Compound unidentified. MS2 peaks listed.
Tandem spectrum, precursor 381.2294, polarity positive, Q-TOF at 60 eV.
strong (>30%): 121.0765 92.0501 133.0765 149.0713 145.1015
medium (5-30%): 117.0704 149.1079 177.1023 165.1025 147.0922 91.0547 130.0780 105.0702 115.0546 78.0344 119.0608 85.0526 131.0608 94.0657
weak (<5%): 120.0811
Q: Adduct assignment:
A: [M+H]+
Q: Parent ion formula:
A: C22H29N4O2+
Q: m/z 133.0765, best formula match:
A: C8H9N2+
Q: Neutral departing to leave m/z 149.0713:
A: C14H20N2O
Q: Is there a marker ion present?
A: 91.0547 = benzyl/tropylium
Q: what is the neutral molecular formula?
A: C22H28N4O2
Q: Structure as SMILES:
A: CC1(C)CC(NC(=O)NCc2cccnc2N2CCOCC2)c2ccccc21
Q: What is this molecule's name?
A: 3-(3,3-dimethyl-2,3-dihydro-1H-inden-1-yl)-1-{[2-(morpholin-4-yl)pyridin-3-yl]methyl}urea
